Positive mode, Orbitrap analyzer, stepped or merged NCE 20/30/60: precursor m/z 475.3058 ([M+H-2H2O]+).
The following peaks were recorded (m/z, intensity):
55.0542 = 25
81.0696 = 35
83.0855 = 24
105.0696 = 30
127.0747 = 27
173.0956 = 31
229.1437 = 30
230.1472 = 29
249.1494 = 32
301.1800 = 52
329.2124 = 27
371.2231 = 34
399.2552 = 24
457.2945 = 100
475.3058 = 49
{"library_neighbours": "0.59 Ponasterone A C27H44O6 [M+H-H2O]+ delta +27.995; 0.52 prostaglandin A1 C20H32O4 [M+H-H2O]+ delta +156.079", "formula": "C28H46O8", "fragments": "457.2945 C28H41O5+, 371.2231 C23H31O4+, 301.1800 C19H25O3+, 249.1494 C15H21O3+, 81.0696 C6H9+", "class": "Bile acids, alcohols and derivatives", "np_class": "Terpenoids > Steroids", "smiles": "CC(CC(O)C(C)(O)C1CCC2(O)C3=CC(=O)C4CC(O)C(O)CC4(C)C3CCC12C)C(C)(O)CO", "reported_from": "Chenopodium quinoa"}
